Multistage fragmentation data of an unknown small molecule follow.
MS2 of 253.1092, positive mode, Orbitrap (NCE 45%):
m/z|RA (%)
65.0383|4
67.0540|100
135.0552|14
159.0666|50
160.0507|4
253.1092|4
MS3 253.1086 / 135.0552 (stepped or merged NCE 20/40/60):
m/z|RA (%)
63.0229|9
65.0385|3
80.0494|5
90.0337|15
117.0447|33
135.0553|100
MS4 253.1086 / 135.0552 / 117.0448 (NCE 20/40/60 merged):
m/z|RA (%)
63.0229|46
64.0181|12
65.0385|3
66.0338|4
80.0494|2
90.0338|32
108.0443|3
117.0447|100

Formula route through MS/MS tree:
C14H13N4O+, minus C7H6N2 gives C7H7N2O+, minus H2O gives C7H5N2+
State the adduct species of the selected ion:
[M+H]+
So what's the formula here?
C14H12N4O
Canonical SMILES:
C1=CCC(c2nc(-c3nccc4[nH]ccc34)no2)C1
